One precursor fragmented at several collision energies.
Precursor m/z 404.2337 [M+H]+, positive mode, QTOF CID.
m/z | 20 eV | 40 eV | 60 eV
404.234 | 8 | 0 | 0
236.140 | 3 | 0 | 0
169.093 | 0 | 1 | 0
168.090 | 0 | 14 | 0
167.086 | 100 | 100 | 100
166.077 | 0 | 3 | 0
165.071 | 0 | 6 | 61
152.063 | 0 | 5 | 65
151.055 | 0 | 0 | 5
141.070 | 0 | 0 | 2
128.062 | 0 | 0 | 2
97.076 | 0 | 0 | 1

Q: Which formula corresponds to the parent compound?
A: C25H29N3O2
Q: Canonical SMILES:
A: CC(NC(=O)CN1CCN(C(c2ccccc2)c2ccccc2)CC1)c1ccco1
